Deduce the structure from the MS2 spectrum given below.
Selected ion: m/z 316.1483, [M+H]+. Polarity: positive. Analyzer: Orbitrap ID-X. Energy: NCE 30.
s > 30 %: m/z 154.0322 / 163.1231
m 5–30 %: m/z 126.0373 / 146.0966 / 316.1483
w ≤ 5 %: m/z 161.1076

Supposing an [M+H]+ ion, M works out to 316.1483 - 1.0073 = 315.1410 Da.
Mass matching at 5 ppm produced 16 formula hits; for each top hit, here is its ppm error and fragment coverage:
C9H23ClFN7S +0.6 ppm, 55%
C17H21N3OS +1.6 ppm, 100%
C14H22FN3O2S -2.1 ppm, 100%
C12H16F3N7 -2.9 ppm, 55%
C14H19F2N3O3 +5.0 ppm, 55%
Tie-break: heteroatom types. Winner C17H21N3OS (+1.6 ppm, RDBE 9); runner-up C14H22FN3O2S needs more element kinds.
Which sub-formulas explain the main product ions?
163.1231 C10H15N2+, loss of C7H7NOS
154.0322 C7H8NOS+, loss of C10H14N2
146.0966 C10H12N+, loss of C7H10N2OS
126.0373 C6H8NS+, loss of C11H14N2O
Annotated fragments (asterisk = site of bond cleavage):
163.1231 *N1CCC(c2ccccn2)CC1
154.0322 *C(=O)Cc1csc(CC)n1
146.0966 *CCC(CC*)c1ccccn1
126.0373 *Cc1csc(CC)n1
Note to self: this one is CCc1nc(CC(=O)N2CCC(c3ccccn3)CC2)cs1, C17H21N3OS.
